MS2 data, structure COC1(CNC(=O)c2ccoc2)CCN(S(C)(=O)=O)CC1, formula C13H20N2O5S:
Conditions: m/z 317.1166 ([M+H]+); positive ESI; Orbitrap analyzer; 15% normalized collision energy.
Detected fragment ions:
95.0126:6[C5H3O2+] 174.0584:23[C7H12NO2S+] 178.0863:8[C10H12NO2+] 285.0908:100[C12H17N2O4S+] 317.1153:4[C13H21N2O5S+]
